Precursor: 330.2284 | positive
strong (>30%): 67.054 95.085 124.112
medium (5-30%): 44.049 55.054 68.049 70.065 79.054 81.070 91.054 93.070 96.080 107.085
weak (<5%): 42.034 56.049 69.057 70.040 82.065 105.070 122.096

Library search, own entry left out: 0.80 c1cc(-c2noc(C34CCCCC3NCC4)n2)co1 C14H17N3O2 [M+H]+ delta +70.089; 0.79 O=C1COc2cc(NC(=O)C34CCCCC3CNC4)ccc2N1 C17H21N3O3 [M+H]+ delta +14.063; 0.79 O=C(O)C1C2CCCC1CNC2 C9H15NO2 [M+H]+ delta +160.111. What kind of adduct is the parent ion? [M+H]+. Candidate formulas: C18H27N5O (-1.3 ppm), C13H27F4N5 (+2.6 ppm), C15H28FN5O2 (-4.8 ppm); 6 CHNOPSFCl formulas within 5 ppm. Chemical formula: C18H27N5O. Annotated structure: O=C(NC1CCCC12CC2)N1CC(Cn2cnnc2)C2(CCC2)C1. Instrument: Orbitrap ID-X. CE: NCE 60%.
